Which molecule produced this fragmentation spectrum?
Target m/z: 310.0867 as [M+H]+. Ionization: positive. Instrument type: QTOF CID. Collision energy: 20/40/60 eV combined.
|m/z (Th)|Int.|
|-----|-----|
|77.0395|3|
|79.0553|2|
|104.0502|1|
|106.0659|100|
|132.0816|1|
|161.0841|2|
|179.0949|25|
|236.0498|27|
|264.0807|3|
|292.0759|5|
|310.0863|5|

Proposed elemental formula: C13H15N3O4S
Compound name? 3-[4-(1H-imidazole-4-sulfonamido)phenyl]-2-methylpropanoic acid
SMILES: CC(Cc1ccc(NS(=O)(=O)c2c[nH]cn2)cc1)C(=O)O
